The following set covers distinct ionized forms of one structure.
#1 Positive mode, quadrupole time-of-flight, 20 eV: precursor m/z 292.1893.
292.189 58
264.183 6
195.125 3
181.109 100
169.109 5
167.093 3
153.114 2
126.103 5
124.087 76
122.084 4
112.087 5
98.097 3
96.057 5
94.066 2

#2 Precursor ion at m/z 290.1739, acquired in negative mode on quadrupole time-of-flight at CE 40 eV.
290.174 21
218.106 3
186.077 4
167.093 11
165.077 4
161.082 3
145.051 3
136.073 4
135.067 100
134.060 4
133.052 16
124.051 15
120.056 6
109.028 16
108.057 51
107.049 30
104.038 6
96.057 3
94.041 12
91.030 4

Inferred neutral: 291.1820 from 292.1893 as [M+H]+, 291.1812 from 290.1739 as [M-H]-
1. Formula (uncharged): C13H21N7O
2. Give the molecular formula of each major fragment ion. from the [M+H]+ precursor, 181.109 C8H13N4O+; 169.109 C7H13N4O+; 124.087 C6H10N3+; 112.087 C5H10N3+; 96.057 C4H6N3+
3. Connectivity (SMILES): n1nn(CC)c(CN2CC(OC)C(c3c[nH]nn3)C2)c1C
